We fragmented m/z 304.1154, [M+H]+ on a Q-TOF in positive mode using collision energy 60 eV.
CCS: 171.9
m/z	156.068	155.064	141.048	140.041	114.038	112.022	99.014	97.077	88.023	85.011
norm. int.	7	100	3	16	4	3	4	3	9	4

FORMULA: C12H21N3O2S2
SMILES: CCCCS(=O)(=O)N1CCc2nc(N(C)C)sc2C1
NAME: 5-(butane-1-sulfonyl)-N,N-dimethyl-4H,5H,6H,7H-[1,3]thiazolo[5,4-c]pyridin-2-amine
